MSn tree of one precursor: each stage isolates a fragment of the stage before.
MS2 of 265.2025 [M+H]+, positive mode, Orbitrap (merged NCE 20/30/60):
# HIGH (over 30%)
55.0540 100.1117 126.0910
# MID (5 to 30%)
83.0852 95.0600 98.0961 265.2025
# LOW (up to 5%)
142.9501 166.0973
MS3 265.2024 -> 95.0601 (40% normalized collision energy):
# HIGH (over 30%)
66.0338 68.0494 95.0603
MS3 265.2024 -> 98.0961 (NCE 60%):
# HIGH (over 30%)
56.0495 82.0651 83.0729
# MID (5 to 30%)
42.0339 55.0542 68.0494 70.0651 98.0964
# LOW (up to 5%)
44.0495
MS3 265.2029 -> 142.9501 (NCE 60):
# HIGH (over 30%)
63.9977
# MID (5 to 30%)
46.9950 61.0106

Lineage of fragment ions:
C14H25N4O+ -(C9H18N2O)-> C5H7N2+
C14H25N4O+ -(C8H13N3O)-> C6H12N+
Formula: C14H24N4O
Smiles: Cc1[nH]ncc1CCCNC(=O)N1CCCCC1C
Name: 2-methyl-N-[3-(5-methyl-1H-pyrazol-4-yl)propyl]piperidine-1-carboxamide
